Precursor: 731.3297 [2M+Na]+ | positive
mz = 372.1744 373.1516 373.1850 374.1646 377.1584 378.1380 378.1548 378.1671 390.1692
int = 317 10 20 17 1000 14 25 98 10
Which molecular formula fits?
C19H22N4O3
Which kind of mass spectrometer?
Bruker timsTOF Pro 2
Collision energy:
40 eV
CCS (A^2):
262.0
